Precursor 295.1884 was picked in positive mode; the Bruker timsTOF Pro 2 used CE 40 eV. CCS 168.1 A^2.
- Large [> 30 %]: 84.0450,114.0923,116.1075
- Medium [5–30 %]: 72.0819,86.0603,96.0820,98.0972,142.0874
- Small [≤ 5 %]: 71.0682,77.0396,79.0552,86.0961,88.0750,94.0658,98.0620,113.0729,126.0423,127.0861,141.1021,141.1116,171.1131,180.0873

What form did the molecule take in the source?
[M+H]+
Monoisotopic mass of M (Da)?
294.1804
Identify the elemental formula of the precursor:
C13H23N6O2+
Peak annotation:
142.0874 C7H12NO2+, 116.1075 C6H14NO+, 114.0923 C6H12NO+, 98.0972 C6H12N+, 96.0820 C6H10N+, 86.0603 C4H8NO+, 84.0450 C4H6NO+, 72.0819 C4H10N+
m/z 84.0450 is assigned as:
C4H6NO+
What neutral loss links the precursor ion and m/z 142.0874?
C6H11N5
Best-fit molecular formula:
C13H22N6O2
How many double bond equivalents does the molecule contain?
6
Functional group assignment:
urea
Top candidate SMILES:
n1nc(CNC(=O)N2CCCOC(C)C2)n(CC2CC2)n1
Molecule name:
N-{[1-(cyclopropylmethyl)-1H-1,2,3,4-tetrazol-5-yl]methyl}-2-methyl-1,4-oxazepane-4-carboxamide
